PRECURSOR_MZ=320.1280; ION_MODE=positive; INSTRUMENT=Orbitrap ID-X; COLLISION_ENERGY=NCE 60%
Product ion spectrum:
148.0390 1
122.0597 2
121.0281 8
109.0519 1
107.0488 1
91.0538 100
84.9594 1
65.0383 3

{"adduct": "[M+H]+", "neutral_mass": "319.1208", "candidate_formulas": "C20H17NO3 (-0.4 ppm), C11H19FN5O3P (-0.7 ppm), C15H18ClN5O (+2.3 ppm), C14H23Cl2N3O (-3.4 ppm), C17H18FNO4 (-4.0 ppm); 25 CHNOPSFCl formulas within 5 ppm", "formula": "C20H17NO3", "smiles": "c1cc(NC(=O)c2ccccc2OCc2ccccc2)ccc1O"}
